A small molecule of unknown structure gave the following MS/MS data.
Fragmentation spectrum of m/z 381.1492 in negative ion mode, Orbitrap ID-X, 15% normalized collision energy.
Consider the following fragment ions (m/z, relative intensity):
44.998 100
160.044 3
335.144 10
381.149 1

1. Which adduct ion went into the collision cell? [M+HCOO]-
2. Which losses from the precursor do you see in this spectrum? CH2O2 (formic acid from the adduct) to 335.144
3. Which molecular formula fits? C17H24N2O3S
4. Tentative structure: CC(C)c1ccccc1CNC(=O)N1CC2CCS(=O)(=O)C2C1
